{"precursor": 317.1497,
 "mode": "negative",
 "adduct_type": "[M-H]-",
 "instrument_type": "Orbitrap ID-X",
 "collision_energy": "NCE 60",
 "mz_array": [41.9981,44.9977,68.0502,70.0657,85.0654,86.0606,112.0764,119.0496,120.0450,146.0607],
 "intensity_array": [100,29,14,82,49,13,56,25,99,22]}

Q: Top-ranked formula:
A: C17H22N2O4
Q: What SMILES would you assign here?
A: CC(C)C(=O)N1CCCN(C(=O)c2cccc(C(=O)O)c2)CC1
